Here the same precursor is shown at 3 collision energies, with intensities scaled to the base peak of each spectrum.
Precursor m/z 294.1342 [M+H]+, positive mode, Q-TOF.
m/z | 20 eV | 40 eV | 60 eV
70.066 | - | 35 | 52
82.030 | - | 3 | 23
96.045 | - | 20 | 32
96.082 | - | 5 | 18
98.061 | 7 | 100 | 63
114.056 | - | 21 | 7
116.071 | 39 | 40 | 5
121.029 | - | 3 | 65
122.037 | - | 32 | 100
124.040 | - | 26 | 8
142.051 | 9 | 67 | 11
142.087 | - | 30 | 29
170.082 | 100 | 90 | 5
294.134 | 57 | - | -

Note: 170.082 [C8H12NO3+] is the top peak at low CE, replaced by 122.037 [C7H6O2+] once the energy is high.
{"fragments": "170.082 C8H12NO3+, 142.087 C7H12NO2+, 142.051 C6H8NO3+, 124.040 C6H6NO2+, 122.037 C7H6O2+, 121.029 C7H5O2+, 116.071 C5H10NO2+, 114.056 C5H8NO2+", "formula": "C15H19NO5", "smiles": "O(C)c1ccccc1OCCC(=O)N1CCC(C(=O)O)C1"}
